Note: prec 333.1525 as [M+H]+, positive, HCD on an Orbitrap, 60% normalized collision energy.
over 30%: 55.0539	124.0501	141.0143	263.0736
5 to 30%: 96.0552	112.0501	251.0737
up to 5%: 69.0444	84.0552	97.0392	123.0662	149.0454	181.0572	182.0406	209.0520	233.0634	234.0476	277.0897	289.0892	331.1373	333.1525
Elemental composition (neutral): C17H18F2N4O. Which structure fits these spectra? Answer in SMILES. O=C(Nc1cnc(N2CCCCCC2)nc1)c1cc(F)ccc1F. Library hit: N-[2-(AZEPAN-1-YL)PYRIMIDIN-5-YL]-2,5-DIFLUOROBENZAMIDE.
